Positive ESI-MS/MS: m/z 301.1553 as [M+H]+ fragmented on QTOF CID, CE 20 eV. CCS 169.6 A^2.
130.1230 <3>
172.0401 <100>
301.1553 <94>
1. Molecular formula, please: C17H20N2O3
2. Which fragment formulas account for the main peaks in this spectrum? 172.0401 C10H6NO2+
3. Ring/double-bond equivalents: 9
4. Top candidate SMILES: COCC1(C)CCN(C(=O)c2cccc3ccc(O)nc23)C1
